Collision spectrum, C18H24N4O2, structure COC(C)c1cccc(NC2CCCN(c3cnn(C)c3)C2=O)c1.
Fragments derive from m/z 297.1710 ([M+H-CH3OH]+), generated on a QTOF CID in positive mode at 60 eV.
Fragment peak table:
# peak_mz | abundance [%] | Annotation
178.098 | 37.8 | C9H12N3O+
156.081 | 99.5 | C11H10N+
150.103 | 55.1 | C8H12N3+
143.073 | 91.1 | C10H9N+
142.066 | 20.8 | C10H8N+
130.065 | 48.3 | C9H8N+
119.073 | 20.7 | C8H9N+
118.065 | 25.8 | C8H8N+
117.057 | 23.1 | C8H7N+
116.061 | 20.7 | C9H8+
115.055 | 32.3 | C9H7+
110.071 | 98.3 | C5H8N3+
109.076 | 19.5 | C6H9N2+
108.056 | 100.0 | C5H6N3+
103.054 | 67.9 | C8H7+
95.061 | 27.3 | C5H7N2+
91.054 | 25.5 | C7H7+
83.060 | 26.0 | C4H7N2+
81.045 | 20.2 | C4H5N2+
77.039 | 48.6 | C6H5+
